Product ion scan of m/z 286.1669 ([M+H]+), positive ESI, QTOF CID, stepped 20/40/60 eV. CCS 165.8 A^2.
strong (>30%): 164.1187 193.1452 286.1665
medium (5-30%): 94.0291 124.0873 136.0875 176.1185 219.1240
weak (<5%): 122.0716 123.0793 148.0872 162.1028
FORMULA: C15H19N5O
GROUPS: amide; piperidine
NAME: 1-(1H-pyrrole-2-carbonyl)-3-{5H,6H,7H-pyrrolo[2,1-c][1,2,4]triazol-3-yl}piperidine
SMILES: O=C(c1ccc[nH]1)N1CCCC(c2nnc3n2CCC3)C1
